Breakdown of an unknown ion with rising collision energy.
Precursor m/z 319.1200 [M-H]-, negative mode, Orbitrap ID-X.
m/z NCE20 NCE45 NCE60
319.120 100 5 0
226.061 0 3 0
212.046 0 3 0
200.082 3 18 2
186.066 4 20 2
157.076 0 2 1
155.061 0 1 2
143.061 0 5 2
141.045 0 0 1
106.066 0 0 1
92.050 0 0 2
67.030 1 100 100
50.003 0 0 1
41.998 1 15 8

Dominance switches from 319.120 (C18H15N4O2-) to 67.030 (C3H3N2-) across the collision energy range.
{"formula": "C18H16N4O2", "smiles": "Cc1ccc(NC(=O)c2[nH]cnc2C(=O)Nc2ccccc2)cc1"}
